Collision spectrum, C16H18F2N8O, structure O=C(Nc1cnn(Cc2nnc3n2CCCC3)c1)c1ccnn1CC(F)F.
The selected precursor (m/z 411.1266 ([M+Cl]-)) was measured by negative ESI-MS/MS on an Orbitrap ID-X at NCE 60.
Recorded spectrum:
Big peaks, >30%: 134.036
Mid-size peaks, 5-30%: 84.026 / 91.030 / 200.058
Small peaks, <5%: 65.014 / 118.041 / 171.032
